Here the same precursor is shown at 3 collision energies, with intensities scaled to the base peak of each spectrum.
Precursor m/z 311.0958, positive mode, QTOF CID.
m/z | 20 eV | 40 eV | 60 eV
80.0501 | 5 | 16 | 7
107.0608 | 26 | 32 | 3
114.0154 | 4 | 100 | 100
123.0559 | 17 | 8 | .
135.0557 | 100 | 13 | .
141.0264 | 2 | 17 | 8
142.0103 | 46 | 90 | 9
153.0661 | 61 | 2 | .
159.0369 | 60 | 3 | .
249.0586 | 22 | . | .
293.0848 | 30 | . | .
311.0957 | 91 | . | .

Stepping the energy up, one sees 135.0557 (C7H7N2O+) lose its lead to 114.0154 (C5H2F2N+).
Q: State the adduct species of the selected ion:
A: [M+H]+
Q: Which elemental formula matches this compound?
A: C13H12F2N4O3
Q: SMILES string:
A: O=C(NC1COCC1Oc1cn[nH]c1)c1ncc(F)cc1F
Q: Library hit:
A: 3,5-difluoro-N-[(3S,4S)-4-(1H-pyrazol-4-yloxy)oxolan-3-yl]pyridine-2-carboxamide
